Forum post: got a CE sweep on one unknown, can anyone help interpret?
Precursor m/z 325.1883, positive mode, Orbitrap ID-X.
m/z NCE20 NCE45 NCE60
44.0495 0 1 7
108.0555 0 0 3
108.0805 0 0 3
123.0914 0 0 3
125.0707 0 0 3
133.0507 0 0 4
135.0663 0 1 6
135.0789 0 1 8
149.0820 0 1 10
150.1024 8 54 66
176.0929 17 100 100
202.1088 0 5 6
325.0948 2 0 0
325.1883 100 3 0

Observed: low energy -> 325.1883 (C16H21N8+) base peak; high energy -> 176.0929 (C8H10N5+) base peak.
Adduct	[M+H]+
Fragments	176.0929 C8H10N5+; 150.1024 C8H12N3+
Formula	C16H20N8
Smiles	N1(c2ncc(CC)cn2)CCN(c2ncnc3c2ncn3C)CC1
Name	6-[4-(5-ethylpyrimidin-2-yl)piperazin-1-yl]-9-methyl-9H-purine
